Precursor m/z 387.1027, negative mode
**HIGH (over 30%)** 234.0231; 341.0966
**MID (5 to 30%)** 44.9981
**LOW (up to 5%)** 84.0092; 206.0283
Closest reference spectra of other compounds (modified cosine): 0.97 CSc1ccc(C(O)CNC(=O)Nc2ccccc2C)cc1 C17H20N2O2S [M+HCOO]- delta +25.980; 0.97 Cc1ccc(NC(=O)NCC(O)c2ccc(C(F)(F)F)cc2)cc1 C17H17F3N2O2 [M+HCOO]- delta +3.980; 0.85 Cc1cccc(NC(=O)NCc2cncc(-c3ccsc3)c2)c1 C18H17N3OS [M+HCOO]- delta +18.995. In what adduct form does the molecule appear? [M+HCOO]-. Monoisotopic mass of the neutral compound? 342.1038. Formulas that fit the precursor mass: C9H20FN6O3PS (+1.7 ppm), C18H18N2O3S (+2.0 ppm), C9H19ClN6O6 (-2.8 ppm), C15H22ClF3OS (+3.8 ppm), C7H19Cl2F3N8 (-4.9 ppm); 43 CHNOPSFCl formulas within 5 ppm. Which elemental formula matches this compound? C18H18N2O3S. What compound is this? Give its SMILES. Cc1ccccc1NC(=O)NCC(O)c1ccc(-c2ccco2)s1. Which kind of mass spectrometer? Orbitrap ID-X. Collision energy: NCE 15%.
